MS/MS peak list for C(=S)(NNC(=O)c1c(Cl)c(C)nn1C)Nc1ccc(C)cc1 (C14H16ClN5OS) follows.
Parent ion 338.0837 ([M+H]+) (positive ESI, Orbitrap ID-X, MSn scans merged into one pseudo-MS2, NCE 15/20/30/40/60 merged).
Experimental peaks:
LARGE, over 30%: 131.037 [C5H8ClN2+] / 189.054 [C6H10ClN4O+]
MEDIUM, 5 to 30%: 54.034 / 59.024 [CH3N2O+] / 90.010 / 91.054 [C7H7+] / 144.032 [C5H7ClN3+] / 150.037 [C8H8NS+] / 157.016 [C6H6ClN2O+] / 231.010 [C7H8ClN4OS+]
SMALL, up to 5%: 62.999 / 171.043 [C6H8ClN4+]
